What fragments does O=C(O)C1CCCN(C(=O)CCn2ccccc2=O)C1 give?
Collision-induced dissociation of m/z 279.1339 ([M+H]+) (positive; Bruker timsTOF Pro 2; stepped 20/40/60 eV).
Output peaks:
    78.0341; 6 C5H4N+
    84.0810; 23 C5H10N+
    96.0448; 55 C5H6NO+
    112.0762; 40 C6H10NO+
    124.0764; 14 C7H10NO+
    130.0866; 8 C6H12NO2+
    138.0922; 15 C8H12NO+
    150.0558; 100 C8H8NO2+
    166.0873; 38 C9H12NO2+
    184.0977; 75 C9H14NO3+
    279.1355; 8 C14H19N2O4+
